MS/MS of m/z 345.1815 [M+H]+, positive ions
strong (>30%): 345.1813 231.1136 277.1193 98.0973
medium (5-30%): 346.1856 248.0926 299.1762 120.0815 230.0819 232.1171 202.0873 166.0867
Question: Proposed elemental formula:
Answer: C19H24N2O4
Question: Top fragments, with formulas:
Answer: 277.1193 C14H17N2O4+; 231.1136 C13H15N2O2+; 98.0973 C6H12N+
Question: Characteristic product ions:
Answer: 120.0815 = phenylalanine immonium
Question: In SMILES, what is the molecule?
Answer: O=C(NC(Cc1ccccc1)C(=O)O)C1CC(=O)N(C2CCCC2)C1
Question: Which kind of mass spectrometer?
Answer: Bruker timsTOF Pro 2
Question: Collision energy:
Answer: 20 eV
Question: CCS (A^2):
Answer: 184.3
